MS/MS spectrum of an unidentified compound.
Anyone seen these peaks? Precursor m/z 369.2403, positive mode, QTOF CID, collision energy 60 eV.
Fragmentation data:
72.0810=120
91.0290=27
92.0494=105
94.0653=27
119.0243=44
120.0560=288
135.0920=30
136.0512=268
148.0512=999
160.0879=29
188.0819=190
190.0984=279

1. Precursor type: [M+H]+
2. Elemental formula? C20H28N6O
3. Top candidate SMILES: CN(C)CCN(Cc1cccnc1)C(=O)Nc1cccnc1N1CCCC1
